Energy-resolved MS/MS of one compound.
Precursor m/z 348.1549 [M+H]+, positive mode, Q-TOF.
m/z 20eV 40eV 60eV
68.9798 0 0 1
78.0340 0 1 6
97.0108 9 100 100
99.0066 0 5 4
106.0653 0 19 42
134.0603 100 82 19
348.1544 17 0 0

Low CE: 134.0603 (C8H8NO+) most intense. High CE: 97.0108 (C5H5S+) most intense.
Which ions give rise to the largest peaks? 134.0603 C8H8NO+; 106.0653 C7H8N+; 97.0108 C5H5S+. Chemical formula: C18H22FN3OS. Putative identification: N-{[(2S,4S)-4-fluoro-1-[(thiophen-2-yl)methyl]pyrrolidin-2-yl]methyl}-3-(pyridin-2-yl)propanamide. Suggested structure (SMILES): O=C(CCc1ccccn1)NCC1CC(F)CN1Cc1cccs1.
